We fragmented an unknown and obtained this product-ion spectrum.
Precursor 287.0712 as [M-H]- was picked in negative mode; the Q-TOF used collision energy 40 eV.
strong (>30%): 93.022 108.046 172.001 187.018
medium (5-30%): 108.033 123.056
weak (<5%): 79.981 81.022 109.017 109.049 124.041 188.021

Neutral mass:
288.0780
What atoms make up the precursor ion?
C11H15N2O5S-
Write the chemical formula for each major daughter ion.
187.018 C6H7N2O3S-; 108.046 C6H6NO-; 93.022 C5H3NO-
Q: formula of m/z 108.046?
C6H6NO-
What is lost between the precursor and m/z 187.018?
C5H8O2
What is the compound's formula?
C11H16N2O5S
How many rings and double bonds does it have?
5
What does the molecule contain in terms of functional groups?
carboxylic acid; methoxy; sulfonamide; pyridine
Give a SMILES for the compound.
CC(C)C(NS(=O)(=O)c1cncc(OC)c1)C(=O)O
